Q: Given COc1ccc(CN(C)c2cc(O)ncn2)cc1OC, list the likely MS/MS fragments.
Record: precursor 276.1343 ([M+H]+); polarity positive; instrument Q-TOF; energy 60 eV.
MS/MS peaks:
77.0391 = 0.169 = C6H5+ | 79.0548 = 0.157 = C6H7+ | 90.0465 = 0.165 = C7H6+ | 105.0339 = 0.206 = C7H5O+ | 106.0412 = 0.154 = C5H4N3+ | 107.0494 = 1.000 = C7H7O+ | 135.0444 = 0.231 = C8H7O2+ | 151.0753 = 0.151 = C9H11O2+
